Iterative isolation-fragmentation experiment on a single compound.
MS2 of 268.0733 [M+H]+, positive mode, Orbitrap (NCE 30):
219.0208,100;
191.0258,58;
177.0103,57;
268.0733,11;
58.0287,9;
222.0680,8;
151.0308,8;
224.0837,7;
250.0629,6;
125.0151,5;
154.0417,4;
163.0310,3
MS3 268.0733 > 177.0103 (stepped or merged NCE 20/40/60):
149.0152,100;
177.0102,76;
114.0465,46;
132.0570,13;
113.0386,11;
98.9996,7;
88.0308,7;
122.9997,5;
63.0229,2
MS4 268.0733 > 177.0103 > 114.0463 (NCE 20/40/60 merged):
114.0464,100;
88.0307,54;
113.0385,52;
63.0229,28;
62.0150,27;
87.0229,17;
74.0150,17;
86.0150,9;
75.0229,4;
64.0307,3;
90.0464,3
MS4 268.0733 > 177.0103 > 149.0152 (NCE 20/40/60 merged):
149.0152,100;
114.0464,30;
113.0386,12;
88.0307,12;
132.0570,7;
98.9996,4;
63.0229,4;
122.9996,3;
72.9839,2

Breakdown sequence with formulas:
C13H15ClNO3+ -(C3H9NO2)-> C10H6ClO+ -(CClO)-> C9H6+
C13H15ClNO3+ -(C3H9NO2)-> C10H6ClO+ -(CO)-> C9H6Cl+
{"formula": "C13H14ClNO3", "smiles": "CN1C(=O)CCC(C(=O)O)C1c1cccc(Cl)c1"}
